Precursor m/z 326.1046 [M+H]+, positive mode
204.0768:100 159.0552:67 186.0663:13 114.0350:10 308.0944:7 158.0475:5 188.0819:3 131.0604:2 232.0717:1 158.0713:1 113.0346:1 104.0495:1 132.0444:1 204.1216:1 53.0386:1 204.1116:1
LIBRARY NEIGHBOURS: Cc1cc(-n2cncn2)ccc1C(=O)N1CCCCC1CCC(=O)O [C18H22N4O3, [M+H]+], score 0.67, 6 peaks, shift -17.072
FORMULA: C16H12FN5O2
FRAGMENTS: 308.0944 C16H11FN5O+; 186.0663 C10H8N3O+
GROUPS: amide, pyridine, pyrimidine, aryl fluoride
NAME: Auglurant
SMILES: Cc1cc(Oc2cncnc2)cc(C(=O)Nc2ccc(F)cn2)n1
INSTRUMENT: Orbitrap ID-X
COLLISION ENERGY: 45% (normalized)
